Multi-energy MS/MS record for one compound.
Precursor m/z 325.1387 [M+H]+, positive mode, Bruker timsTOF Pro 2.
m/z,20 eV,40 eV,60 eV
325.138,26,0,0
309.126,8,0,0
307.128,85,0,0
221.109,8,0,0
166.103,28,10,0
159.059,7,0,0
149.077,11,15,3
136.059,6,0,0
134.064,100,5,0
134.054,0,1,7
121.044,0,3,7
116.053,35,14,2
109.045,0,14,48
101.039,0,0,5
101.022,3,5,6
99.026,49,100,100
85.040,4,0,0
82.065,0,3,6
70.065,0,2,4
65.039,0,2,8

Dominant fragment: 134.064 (C5H12NOS+) at low energy, 99.026 (C5H7S+) at high energy.
FRAGMENTS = 307.128 C16H20FN2OS+; 166.103 C10H13FN+; 149.077 C10H10F+; 134.064 C5H12NOS+; 116.053 C5H10NS+; 109.045 C7H6F+; 99.026 C5H7S+
FORMULA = C16H21FN2O2S
SMILES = O=C(NCC1(O)CCSC1)NCC1(c2ccccc2F)CC1
NAME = 3-{[1-(2-fluorophenyl)cyclopropyl]methyl}-1-[(3-hydroxythiolan-3-yl)methyl]urea
